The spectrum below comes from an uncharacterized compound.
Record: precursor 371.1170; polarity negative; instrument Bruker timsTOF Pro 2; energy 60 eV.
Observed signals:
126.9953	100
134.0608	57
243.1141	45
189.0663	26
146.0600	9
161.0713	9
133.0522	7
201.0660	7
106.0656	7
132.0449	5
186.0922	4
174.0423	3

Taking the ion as [M-H]-, the neutral mass is 371.1170 + 1.0073 = 372.1243 Da.
Taking C20H21ClN2O3 from the 111 candidates at 10 ppm (+0.6 ppm error, RDBE 11).
My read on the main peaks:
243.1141 C14H15N2O2-, loss of C6H5ClO
201.0660 C11H9N2O2-, loss of C9H11ClO
189.0663 C10H9N2O2-, loss of C10H11ClO
161.0713 C9H9N2O-, loss of C11H11ClO2
146.0600 C9H8NO-, loss of C11H12ClNO2
134.0608 C8H8NO-, loss of C12H12ClNO2
132.0449 C8H6NO-, loss of C12H14ClNO2
126.9953 C6H4ClO-, loss of C14H16N2O2
106.0656 C7H8N-, loss of C13H12ClNO3
Proposed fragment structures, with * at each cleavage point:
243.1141 *C1CCN(C(=O)c2cc(C3CC3)[nH]c(=O)c2)CC1
134.0608 *c1cc(C2CC2)[nH]c(=O)c1
132.0449 *c1cc(C2CC2)[nH]c(=O)c1
126.9953 *Oc1ccccc1Cl
Here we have 4-[4-(2-chlorophenoxy)piperidine-1-carbonyl]-6-cyclopropyl-1,2-dihydropyridin-2-one, C20H21ClN2O3, whose SMILES is O=C(c1cc(C2CC2)[nH]c(=O)c1)N1CCC(Oc2ccccc2Cl)CC1.
